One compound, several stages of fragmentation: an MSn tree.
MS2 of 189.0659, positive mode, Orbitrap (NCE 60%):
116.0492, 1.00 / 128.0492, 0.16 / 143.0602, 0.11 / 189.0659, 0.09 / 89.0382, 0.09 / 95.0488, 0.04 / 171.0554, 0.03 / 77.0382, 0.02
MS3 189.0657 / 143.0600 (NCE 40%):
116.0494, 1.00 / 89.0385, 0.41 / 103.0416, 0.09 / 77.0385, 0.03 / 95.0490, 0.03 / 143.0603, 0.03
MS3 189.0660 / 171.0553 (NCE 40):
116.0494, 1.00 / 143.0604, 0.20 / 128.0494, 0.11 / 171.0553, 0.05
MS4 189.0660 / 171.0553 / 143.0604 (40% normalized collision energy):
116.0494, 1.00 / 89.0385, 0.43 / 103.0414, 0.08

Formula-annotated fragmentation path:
C10H9N2O2+, minus CH2O2 gives C9H7N2+
C10H9N2O2+, minus H2O gives C10H7N2O+, minus CO gives C9H7N2+
Which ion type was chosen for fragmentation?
[M+H]+
Write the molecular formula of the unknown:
C10H8N2O2
Compound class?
Azoles
Give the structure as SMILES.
O=C(O)c1cnc(-c2ccccc2)[nH]1
